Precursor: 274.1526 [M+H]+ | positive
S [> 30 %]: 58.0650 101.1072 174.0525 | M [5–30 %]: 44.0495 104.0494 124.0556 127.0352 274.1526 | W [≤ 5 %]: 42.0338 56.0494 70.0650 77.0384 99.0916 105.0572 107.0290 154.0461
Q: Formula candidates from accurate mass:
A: C13H18F3N3 (+0.2 ppm), C11H15N9 (+1.0 ppm), C7H20FN5O5 (+1.7 ppm), C8H16FN9O (-3.2 ppm), C10H19F4N3O (-4.0 ppm)
Q: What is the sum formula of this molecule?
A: C13H18F3N3
Q: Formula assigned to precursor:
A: C13H19F3N3+
Q: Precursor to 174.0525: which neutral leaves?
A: C5H12N2
Q: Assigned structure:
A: CN1CCN(Cc2ccc(N)cc2C(F)(F)F)CC1
Q: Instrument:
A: Orbitrap ID-X, MSn scans merged into one pseudo-MS2
Q: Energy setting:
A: NCE 15/20/40/60 merged
